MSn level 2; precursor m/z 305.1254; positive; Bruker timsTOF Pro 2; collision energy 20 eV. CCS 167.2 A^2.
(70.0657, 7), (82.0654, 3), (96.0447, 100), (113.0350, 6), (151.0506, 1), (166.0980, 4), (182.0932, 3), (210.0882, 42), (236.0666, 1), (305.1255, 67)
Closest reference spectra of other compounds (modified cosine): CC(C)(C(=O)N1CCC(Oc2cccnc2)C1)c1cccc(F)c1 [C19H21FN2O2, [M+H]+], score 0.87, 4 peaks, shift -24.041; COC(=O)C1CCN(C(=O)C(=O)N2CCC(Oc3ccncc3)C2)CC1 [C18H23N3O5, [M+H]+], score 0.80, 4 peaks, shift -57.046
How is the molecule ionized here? [M+H]+
Neutral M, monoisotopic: 304.1172
Formula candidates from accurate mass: C7H22ClN6O3P (+0.6 ppm), C14H16N4O4 (+3.2 ppm), C12H24ClF2O2P (+3.5 ppm), C12H13FN8O (-5.0 ppm), C15H17FN4S (+7.7 ppm); 41 CHNOPSFCl formulas within 10 ppm
Neutral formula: C14H16N4O4
Ion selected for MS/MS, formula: C14H17N4O4+
Determine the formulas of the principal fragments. 210.0882 C9H12N3O3+; 182.0932 C8H12N3O2+; 166.0980 C8H12N3O+; 113.0350 C4H5N2O2+; 96.0447 C5H6NO+; 70.0657 C4H8N+
SMILES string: Cc1nn(CC(=O)N2CCC(Oc3ccncc3)C2)c(=O)o1
